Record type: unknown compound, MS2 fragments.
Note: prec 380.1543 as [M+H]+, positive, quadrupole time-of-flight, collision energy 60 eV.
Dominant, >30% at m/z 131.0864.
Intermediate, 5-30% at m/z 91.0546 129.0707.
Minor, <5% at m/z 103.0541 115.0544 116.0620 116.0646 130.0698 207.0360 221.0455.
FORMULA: C20H21N5OS
SMILES: CN(Cc1nnc2n(C)c(=O)c3sccc3n12)C1CCCc2ccccc21
